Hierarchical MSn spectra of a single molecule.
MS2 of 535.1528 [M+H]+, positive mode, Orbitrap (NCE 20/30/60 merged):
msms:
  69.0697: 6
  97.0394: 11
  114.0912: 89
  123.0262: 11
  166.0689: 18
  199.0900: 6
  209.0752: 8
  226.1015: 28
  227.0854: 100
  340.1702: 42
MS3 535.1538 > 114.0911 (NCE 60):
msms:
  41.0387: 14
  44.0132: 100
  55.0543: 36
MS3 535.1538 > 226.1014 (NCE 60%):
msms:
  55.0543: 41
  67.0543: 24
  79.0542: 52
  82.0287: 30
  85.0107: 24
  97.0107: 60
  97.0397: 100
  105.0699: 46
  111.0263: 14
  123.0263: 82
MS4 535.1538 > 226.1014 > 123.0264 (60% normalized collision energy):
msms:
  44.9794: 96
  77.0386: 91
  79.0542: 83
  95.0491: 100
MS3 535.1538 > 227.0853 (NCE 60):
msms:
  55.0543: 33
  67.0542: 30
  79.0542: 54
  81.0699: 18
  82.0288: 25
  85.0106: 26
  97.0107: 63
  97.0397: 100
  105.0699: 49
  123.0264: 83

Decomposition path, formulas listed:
C20H31N4O9S2+ -(C14H19N3O8S2)-> C6H12NO+
C20H31N4O9S2+ -(C10H15NO8S)-> C10H16N3OS+ -(C3H9N3O)-> C7H7S+
- Provide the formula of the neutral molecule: C20H30N4O9S2
- What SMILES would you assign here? O=C(CCCCC1SCC2NC(=O)NC21)NCCCCCC(=O)ON1C(=O)CC(S(=O)(=O)O)C1=O
- Chemical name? Sulfo-nhs-LC-biotin
